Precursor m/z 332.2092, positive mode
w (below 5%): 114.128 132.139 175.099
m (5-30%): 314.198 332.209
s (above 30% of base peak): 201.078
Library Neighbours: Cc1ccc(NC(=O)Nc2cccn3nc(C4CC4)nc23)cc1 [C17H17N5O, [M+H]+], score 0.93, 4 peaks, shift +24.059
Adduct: [M+H]+
Candidate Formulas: C17H25N5O2 (+3.3 ppm), C11H27F2N5O4 (-3.6 ppm), C14H29ClF3N3 (+5.2 ppm), C12H26ClN9 (+5.9 ppm); 16 CHNOPSFCl formulas within 10 ppm
Formula: C17H25N5O2
Fragments: 314.198 C17H24N5O+, 201.078 C10H9N4O+, 175.099 C9H11N4+
Neutral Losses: H2O (water) to 314.198
Groups: alcohol; urea; pyridine; pyrazole
Smiles: CCC(C)C(C)(O)CNC(=O)Nc1ccnn1Cc1ccccn1
Instrument: Bruker timsTOF Pro 2
Collision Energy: 20 eV
Ccs: 182.2
